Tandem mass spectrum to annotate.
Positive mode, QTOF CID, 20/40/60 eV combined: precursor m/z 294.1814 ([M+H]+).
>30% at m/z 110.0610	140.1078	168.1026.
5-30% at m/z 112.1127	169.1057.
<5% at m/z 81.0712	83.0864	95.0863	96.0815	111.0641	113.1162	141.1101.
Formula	C15H23N3O3
Smiles	Cc1nc(C)c(CNC(=O)CN2CCCCCCC2=O)o1
